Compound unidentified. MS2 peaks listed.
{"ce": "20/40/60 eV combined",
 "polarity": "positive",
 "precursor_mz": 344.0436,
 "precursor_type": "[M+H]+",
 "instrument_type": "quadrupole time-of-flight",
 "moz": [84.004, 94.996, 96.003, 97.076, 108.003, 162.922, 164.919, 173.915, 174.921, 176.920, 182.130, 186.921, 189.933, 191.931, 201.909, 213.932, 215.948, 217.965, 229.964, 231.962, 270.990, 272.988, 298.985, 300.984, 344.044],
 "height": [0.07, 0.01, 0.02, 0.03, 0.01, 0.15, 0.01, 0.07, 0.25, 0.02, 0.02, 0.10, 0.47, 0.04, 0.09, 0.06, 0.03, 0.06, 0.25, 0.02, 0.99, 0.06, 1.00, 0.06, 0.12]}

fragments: 298.985 C11H12BrN2OS+, 270.990 C10H12BrN2S+, 229.964 C8H9BrNS+, 189.933 C5H5BrNS+, 186.921 C6H4BrS+, 174.921 C5H4BrS+, 162.922 C4H4BrS+, 84.004 C4H4S+
neutral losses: C2H7N (dimethylamine or ethylamine) to 298.985
formula: C13H18BrN3OS
groups: amide, tertiary amine, nitrile, thiophene, aryl bromide
name: 2-(4-bromothiophen-2-yl)-N-(1-cyanobutan-2-yl)-2-(dimethylamino)acetamide
smiles: CCC(CC#N)NC(=O)C(c1cc(Br)cs1)N(C)C
